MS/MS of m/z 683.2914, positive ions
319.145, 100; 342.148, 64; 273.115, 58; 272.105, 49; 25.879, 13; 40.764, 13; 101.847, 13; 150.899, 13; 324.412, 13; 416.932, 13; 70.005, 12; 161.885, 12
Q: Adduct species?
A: [2M+H]+
Q: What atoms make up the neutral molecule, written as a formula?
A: C15H23N3O4S
Q: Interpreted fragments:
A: 342.148 C15H24N3O4S+; 272.105 C11H18N3O3S+
Q: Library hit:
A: 1-{4-[(5-methoxypyridin-3-yl)sulfonyl]-1,4-diazepan-1-yl}-2-methylpropan-1-one
Q: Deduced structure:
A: COc1cncc(S(=O)(=O)N2CCCN(C(=O)C(C)C)CC2)c1
Q: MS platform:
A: Bruker timsTOF Pro 2
Q: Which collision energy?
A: 40 eV
Q: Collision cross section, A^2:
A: 241.9
